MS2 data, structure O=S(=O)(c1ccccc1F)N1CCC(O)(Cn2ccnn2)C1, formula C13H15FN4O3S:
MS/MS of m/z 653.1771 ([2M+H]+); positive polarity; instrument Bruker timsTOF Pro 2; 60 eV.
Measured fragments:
strong (>30%): 240.0489 [C11H11FNO2S+]
medium (5-30%): 71.0380 82.0659 [C5H8N+] 98.0605 [C5H8NO+]
weak (<5%): 164.0505
